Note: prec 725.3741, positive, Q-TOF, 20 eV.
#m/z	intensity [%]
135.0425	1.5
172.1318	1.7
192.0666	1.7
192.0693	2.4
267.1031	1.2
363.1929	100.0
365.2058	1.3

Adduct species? [2M+H]+
Give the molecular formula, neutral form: C19H26N2O5
Identify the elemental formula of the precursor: C38H53N4O10+
Exercise: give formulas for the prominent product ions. 363.1929 C19H27N2O5+
How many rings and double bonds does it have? 8
Structure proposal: COc1ccc(C(=O)NCC(=O)OCC(=O)NC2CCCCC2C)cc1
